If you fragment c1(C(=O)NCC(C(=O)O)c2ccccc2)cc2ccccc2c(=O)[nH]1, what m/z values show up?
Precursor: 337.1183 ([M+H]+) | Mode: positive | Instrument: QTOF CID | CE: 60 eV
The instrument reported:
144.0446=999 C9H6NO+
89.0390=667 C7H5+
103.0544=369 C8H7+
117.0339=154 C8H5O+
77.0392=87 C6H5+
162.0553=42 C9H8NO2+
CCS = 177.7
